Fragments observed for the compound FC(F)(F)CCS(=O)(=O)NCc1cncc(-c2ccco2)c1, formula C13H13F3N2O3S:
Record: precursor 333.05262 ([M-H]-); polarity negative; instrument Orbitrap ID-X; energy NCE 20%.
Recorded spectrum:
63.96175  23 | 64.96956  21 | 82.96011  6 | 144.04480  3 [C9H6NO-] | 209.07112  4 |
219.02249  3 [C10H7N2O2S-] | 237.03297  100 [C10H9N2O3S-]
